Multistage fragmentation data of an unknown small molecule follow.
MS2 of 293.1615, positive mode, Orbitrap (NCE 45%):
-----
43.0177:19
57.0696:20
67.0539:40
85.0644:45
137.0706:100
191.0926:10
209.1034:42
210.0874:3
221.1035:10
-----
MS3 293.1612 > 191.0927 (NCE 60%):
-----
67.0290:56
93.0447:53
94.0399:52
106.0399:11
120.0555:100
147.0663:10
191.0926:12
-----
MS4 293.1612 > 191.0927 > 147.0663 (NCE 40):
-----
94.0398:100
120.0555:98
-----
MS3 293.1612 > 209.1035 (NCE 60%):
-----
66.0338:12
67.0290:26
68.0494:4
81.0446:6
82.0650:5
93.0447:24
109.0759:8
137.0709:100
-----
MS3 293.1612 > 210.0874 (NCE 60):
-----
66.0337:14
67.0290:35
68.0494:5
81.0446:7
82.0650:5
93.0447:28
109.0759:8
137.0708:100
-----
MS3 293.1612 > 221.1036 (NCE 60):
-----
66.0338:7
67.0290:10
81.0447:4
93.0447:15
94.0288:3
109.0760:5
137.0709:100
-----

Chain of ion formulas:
C14H21N4O3+ -(C5H10O2)-> C9H11N4O+ -(C2H4O)-> C7H7N4+
C14H21N4O3+ -(C5H8O)-> C9H13N4O2+
C14H21N4O3+ -(C4H8O)-> C10H13N4O2+
Adduct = [M+H]+
Formula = C14H20N4O3
Smiles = O=C(NCC1CCCO1)c1cc(N2CCOCC2)ncn1
